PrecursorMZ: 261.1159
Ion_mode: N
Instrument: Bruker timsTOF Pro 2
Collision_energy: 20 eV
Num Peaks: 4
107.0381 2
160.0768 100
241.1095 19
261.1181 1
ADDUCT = [M-H]-
FORMULA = C13H15FN4O
FRAGMENTS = 241.1095 C13H13N4O-, 160.0768 C10H10NO-
SMILES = CC(C)(C(=O)NCc1nnc[nH]1)c1ccccc1F
